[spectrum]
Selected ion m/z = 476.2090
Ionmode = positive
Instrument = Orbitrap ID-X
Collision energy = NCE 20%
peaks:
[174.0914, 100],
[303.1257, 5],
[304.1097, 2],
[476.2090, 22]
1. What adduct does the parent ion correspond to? [M+H]+
2. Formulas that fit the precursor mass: C26H26FN5O3 (-0.5 ppm), C18H28ClF2N9O2 (-1.1 ppm), C25H30FNO7 (+2.3 ppm), C21H35ClN3O5P (+3.0 ppm), C25H31ClFN3O3 (-4.4 ppm); 99 CHNOPSFCl formulas within 5 ppm
3. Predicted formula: C26H26FN5O3
4. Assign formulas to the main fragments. 303.1257 C15H16FN4O2+; 174.0914 C11H12NO+
5. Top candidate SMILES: COc1ccc2[nH]cc(CCNC(=O)c3cc4n(n3)CCCN(Cc3ccc(F)cc3)C4=O)c2c1
